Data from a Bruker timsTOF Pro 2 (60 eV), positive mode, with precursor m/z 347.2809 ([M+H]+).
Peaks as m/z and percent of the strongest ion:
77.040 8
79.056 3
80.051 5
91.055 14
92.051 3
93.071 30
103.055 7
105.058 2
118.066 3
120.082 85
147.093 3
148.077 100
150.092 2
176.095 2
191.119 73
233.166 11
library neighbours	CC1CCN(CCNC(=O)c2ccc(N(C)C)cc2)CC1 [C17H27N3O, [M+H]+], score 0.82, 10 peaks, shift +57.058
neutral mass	346.2733
candidate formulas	C20H34N4O (+1.0 ppm), C19H38O5 (+4.9 ppm), C17H38N4OS (-8.7 ppm); 9 CHNOPSFCl formulas within 10 ppm
formula	C20H34N4O
fragments	191.119 C11H15N2O+, 148.077 C9H10NO+, 120.082 C8H10N+
groups	amide, tertiary amine, pyridine, piperazine
smiles	CCCN(CCN1CCN(CC)CC1)C(=O)c1ccc(CC)nc1C
